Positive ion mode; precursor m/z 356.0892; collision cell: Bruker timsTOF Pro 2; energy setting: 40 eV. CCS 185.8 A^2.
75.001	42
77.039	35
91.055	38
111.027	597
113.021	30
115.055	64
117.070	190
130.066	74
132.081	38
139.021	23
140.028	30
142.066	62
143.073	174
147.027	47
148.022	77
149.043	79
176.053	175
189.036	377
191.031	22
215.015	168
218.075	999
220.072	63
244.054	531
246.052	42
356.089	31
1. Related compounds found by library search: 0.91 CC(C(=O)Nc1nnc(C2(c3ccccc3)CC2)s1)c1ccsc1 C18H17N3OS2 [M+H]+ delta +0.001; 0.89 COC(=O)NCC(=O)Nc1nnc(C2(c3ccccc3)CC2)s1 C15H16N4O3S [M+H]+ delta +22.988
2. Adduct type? [M+H]+
3. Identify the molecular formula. C18H17N3OS2
4. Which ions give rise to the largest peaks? 244.054 C12H10N3OS+; 218.075 C11H12N3S+; 215.015 C10H5N3OS+; 117.070 C9H9+; 115.055 C9H7+; 111.027 C6H7S+; 91.055 C7H7+; 77.039 C6H5+
5. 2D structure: CC(C(=O)Nc1nnc(C2(c3ccccc3)CC2)s1)c1cccs1
6. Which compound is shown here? N-[5-(1-phenylcyclopropyl)-1,3,4-thiadiazol-2-yl]-2-(thiophen-2-yl)propanamide
